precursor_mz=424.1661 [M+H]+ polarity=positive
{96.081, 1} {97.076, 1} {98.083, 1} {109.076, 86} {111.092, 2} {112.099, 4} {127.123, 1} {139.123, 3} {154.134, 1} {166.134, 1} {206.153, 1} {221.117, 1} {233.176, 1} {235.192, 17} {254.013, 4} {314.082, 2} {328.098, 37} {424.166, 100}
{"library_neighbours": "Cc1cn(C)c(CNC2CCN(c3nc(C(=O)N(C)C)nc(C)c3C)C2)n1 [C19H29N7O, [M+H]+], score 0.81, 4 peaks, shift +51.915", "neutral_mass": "423.1593", "candidate_formulas": "C20H26ClF4NO2 (0.0 ppm), C20H27Cl2N5O (-1.0 ppm), C18H31ClFN3OS2 (+1.7 ppm), C17H27ClF5NO3 (-2.7 ppm), C16H22FN9O2S (-3.1 ppm); 85 CHNOPSFCl formulas within 5 ppm", "formula": "C20H27Cl2N5O", "fragments": "328.098 C15H20Cl2N3O+; 254.013 C12H10Cl2NO+; 235.192 C13H23N4+; 112.099 C6H12N2+; 109.076 C6H9N2+", "name": "N-(2,3-dichlorophenyl)-2-{4-[(1-ethyl-1H-imidazol-2-yl)methyl]-1,4-diazepan-1-yl}propanamide", "smiles": "CCn1ccnc1CN1CCCN(C(C)C(=O)Nc2cccc(Cl)c2Cl)CC1", "instrument": "Orbitrap ID-X", "collision_energy": "NCE 20"}
